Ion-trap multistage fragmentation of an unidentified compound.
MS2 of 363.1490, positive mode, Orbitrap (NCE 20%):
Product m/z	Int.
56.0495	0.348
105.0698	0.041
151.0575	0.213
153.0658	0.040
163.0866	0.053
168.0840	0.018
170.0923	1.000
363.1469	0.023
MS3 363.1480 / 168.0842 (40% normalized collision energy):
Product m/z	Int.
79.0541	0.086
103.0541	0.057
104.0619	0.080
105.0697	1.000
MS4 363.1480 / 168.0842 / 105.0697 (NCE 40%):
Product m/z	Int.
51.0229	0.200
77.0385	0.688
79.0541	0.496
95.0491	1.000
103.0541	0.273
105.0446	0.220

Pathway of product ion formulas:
C17H23N4O3S+, minus C8H9N3O3 gives C9H14NS+, minus CH5NS gives C8H9+
adduct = [M+H]+
formula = C17H22N4O3S
name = rac-3-[(2R,3S)-2-(3-methyl-1,2,4-oxadiazol-5-yl)oxolan-3-yl]-1-({3-[(methylsulfanyl)methyl]phenyl}methyl)urea
smiles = CSCc1cccc(CNC(=O)NC2CCOC2c2nc(C)no2)c1
